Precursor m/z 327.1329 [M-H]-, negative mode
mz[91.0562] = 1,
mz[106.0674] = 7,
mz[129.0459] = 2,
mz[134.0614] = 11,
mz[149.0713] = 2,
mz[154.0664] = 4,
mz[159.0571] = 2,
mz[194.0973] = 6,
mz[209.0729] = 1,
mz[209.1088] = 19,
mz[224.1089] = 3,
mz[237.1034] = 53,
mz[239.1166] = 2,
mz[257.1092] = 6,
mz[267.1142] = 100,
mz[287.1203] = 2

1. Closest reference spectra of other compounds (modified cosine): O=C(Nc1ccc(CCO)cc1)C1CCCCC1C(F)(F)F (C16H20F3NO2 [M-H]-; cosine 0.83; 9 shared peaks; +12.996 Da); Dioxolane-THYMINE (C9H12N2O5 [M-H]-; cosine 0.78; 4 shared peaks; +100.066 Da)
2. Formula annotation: C16H19F3N2O2
3. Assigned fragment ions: 267.1142 C16H15N2O2-, 209.1088 C14H13N2-, 134.0614 C8H8NO-
4. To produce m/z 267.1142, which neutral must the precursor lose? F3H3
5. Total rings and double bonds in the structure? 7
6. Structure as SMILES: O=C(Nc1cnc2c(c1)COCC2)C1CCCCC1C(F)(F)F
7. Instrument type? Bruker timsTOF Pro 2
8. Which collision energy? 40 eV
9. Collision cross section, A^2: 177.1
